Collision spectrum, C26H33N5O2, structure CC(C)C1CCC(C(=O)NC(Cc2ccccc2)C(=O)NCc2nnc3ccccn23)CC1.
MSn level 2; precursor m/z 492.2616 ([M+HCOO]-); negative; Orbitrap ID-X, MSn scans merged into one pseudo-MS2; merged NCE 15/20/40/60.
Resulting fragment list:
- MAJOR (30-100%): 118.040 [C6H4N3-] 168.138 [C10H18NO-] 277.108 [C16H13N4O-] 446.254 [C26H32N5O2-]
- MODERATE (5-30%): 41.998 [CNO-] 91.030 158.060 [C10H8NO-] 172.038 173.046 [C8H5N4O-] 261.089
- MINOR (0-5%): 131.049 [C9H7O-] 175.062 [C8H7N4O-] 234.102 294.134 [C16H16N5O-]
